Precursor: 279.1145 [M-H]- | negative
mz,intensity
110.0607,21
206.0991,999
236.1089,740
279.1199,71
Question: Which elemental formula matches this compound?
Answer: C14H17FN2O3
Question: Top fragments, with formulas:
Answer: 236.1089 C13H15FNO2-, 206.0991 C12H13FNO-
Question: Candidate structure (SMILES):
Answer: NC(=O)C(NC(=O)C1CCCOC1)c1ccc(F)cc1
Question: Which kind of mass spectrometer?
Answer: Bruker timsTOF Pro 2
Question: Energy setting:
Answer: 20 eV
Question: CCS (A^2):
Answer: 165.5
